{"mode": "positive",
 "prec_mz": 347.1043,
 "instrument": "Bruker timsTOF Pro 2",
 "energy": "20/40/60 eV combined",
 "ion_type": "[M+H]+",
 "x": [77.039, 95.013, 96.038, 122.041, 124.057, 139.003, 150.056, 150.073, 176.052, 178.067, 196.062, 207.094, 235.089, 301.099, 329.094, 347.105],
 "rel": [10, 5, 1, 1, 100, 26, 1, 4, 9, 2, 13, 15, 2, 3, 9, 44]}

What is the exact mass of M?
346.0965
Candidate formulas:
C17H15FN2O5 (+1.5 ppm), C15H20FO6P (-3.3 ppm), C17H15F5O2 (-6.3 ppm), C14H23N2O2PS2 (+9.2 ppm), C11H13F3N8S (+9.9 ppm); 102 CHNOPSFCl formulas within 10 ppm
What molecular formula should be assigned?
C17H15FN2O5
Which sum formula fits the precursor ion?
C17H16FN2O5+
Neutral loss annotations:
H2O (water) to 329.094
How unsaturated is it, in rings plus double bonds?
11
Structure, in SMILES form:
CN(C(=O)c1ccc(C(=O)O)o1)C1CCN(c2ccccc2F)C1=O
